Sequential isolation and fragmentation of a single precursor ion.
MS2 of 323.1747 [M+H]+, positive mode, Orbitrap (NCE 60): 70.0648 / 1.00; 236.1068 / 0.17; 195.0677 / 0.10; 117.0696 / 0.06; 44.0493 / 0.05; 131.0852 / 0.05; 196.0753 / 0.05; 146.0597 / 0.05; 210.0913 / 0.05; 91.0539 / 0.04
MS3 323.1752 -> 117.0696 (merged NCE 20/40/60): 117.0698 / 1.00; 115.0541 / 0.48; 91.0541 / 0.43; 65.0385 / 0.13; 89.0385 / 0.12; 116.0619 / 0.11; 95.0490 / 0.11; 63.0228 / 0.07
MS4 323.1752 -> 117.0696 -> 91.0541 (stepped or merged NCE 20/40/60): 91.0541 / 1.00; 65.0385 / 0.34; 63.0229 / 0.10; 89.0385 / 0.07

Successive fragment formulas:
C20H23N2O2+ -(C11H14N2O2)-> C9H9+ -(C2H2)-> C7H7+
Formula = C20H22N2O2
Class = Gelsemium alkaloids
Smiles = C=CC12CN(C)C3C4COC(CC41)C1(C(=O)Nc4ccccc41)C32
Name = Gelsemine
